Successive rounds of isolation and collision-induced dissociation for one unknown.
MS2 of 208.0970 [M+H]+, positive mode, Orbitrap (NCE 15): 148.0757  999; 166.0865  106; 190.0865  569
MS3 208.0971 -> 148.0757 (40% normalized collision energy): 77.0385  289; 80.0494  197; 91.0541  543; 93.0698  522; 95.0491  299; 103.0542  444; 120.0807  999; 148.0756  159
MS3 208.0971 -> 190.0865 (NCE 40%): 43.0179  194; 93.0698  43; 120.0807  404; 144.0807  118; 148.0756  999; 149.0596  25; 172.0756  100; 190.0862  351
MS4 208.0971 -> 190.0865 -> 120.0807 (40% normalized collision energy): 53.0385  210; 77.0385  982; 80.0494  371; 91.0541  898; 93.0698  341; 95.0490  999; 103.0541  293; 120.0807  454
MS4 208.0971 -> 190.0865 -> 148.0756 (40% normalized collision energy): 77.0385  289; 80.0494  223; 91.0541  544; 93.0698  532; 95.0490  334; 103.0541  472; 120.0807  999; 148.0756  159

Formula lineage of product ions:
C11H14NO3+ -(C2H4O2)-> C9H10NO+
C11H14NO3+ -(H2O)-> C11H12NO2+ -(C3H2O2)-> C8H10N+
C11H14NO3+ -(H2O)-> C11H12NO2+ -(C2H2O)-> C9H10NO+
Write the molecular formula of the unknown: C11H13NO3. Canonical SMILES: CC(=O)Nc1c(C)cc(C)cc1C(=O)O.
